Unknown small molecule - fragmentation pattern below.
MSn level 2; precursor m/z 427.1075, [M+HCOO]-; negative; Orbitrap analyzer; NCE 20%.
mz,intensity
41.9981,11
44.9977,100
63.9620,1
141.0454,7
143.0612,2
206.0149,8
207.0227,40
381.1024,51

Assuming [M+HCOO]-, what neutral mass results? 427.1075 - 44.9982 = 382.1093 Da.
How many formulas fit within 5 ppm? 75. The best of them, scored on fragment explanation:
C14H19ClN8OS +0.5 ppm, 100%
C13H19N8O2PS +1.0 ppm, 100%
C17H20F2N4S2 -1.2 ppm, 100%
C14H18F4N4O2S +1.7 ppm, 100%
C19H18N4O3S -1.7 ppm, 100%
The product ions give C19H18N4O3S and C17H20F2N4S2 the same support; formula: C19H18N4O3S (-1.7 ppm, RDBE 13).
Sub-formulas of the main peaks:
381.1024 C19H17N4O3S-, loss of formic acid from the adduct (CH2O2)
207.0227 C9H7N2O2S-, loss of C11H12N2O3
206.0149 C9H6N2O2S-, loss of C11H13N2O3
41.9981 CNO-, loss of C19H19N3O4S; cyanate
Proposed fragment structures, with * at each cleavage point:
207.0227 *S(=O)(=O)c1cnn(-c2ccccc2)c1
206.0149 *S(=O)(=O)c1cnn(-c2ccccc2)c1
Solution: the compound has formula C19H18N4O3S and SMILES NC(=O)C1CCN(S(=O)(=O)c2cnn(-c3ccccc3)c2)c2ccccc21.
